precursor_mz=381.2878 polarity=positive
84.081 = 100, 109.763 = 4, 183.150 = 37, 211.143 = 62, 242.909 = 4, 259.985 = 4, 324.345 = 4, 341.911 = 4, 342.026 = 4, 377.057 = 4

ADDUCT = [M+NH4]+
CANDIDATE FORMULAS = C20H33F4N (-2.6 ppm), C20H33N3O3 (+4.9 ppm), C18H35F2N3S (+5.5 ppm); 17 CHNOPSFCl formulas within 10 ppm
FORMULA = C20H33N3O3
FRAGMENTS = 211.143 C11H19N2O2+, 183.150 C10H19N2O+, 84.081 C5H10N+
DIAGNOSTIC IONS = 84.081 = tetrahydropyridinium (piperidine type)
SMILES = CN(C)C(CNC(=O)N1CCCCC1C1CCCCC1O)c1ccco1
INSTRUMENT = Bruker timsTOF Pro 2
COLLISION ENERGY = 40 eV
